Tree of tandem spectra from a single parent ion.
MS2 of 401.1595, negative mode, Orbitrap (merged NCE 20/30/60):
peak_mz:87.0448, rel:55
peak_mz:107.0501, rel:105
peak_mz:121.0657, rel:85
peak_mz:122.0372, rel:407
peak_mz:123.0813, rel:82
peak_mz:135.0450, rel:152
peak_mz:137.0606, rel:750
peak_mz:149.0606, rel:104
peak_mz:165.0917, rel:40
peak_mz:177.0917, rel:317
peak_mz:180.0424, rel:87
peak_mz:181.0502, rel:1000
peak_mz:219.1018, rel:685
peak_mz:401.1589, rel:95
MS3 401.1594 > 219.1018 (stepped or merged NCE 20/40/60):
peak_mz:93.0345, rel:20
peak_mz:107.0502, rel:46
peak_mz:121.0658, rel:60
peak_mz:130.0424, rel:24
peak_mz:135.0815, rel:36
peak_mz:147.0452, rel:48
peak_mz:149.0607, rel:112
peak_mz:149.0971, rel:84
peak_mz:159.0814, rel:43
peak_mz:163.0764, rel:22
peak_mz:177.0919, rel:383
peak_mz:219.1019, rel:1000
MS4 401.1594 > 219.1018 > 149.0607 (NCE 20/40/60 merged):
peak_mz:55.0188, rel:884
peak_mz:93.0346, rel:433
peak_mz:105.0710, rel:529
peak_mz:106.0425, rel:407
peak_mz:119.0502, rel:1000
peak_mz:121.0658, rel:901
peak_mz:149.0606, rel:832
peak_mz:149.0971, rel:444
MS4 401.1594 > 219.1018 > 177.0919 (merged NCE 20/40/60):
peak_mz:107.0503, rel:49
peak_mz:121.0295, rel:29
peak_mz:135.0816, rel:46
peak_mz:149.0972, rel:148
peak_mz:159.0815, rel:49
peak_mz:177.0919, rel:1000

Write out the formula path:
C22H25O7- -(C9H10O4)-> C13H15O3- -(C4H6O)-> C9H9O2-
C22H25O7- -(C9H10O4)-> C13H15O3- -(C2H2O)-> C11H13O2-
Precursor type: [M-H]-. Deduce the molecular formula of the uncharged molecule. C22H26O7. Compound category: Organoheterocyclic compounds > Azaphilones. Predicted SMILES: CCCC1=CC2=C(CO1)C(=O)C(C)(O)C(OC(=O)c1c(C)cc(OC)cc1O)C2.
